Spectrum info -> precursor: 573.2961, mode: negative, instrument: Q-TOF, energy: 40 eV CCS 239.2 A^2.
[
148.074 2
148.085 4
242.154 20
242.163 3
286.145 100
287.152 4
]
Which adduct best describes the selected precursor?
[2M-H]-
Which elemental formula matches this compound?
C17H21NO3
Label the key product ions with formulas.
286.145 C17H20NO3-; 242.154 C16H20NO-
Proposed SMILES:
O=C(CCc1ccc(C(=O)O)cc1)NCC1CC=CCC1
So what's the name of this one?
4-(2-{[(cyclohex-3-en-1-yl)methyl]carbamoyl}ethyl)benzoic acid
